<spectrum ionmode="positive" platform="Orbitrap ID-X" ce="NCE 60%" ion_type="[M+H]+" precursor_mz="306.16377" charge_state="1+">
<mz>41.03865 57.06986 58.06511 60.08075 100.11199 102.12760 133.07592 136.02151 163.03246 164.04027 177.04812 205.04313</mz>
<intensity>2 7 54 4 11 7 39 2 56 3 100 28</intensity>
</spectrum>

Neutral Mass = 305.1562
Precursor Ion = C16H24N3OS+
Fragments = 177.04812 C9H9N2S+, 163.03246 C8H7N2S+, 58.06511 C3H8N+
Formula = C16H23N3OS
Rdbe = 7
Groups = amide, thioether, benzene ring, imidazole
Smiles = Cc1ccc2nc(SCC(=O)N(C(C)C)C(C)C)[nH]c2c1
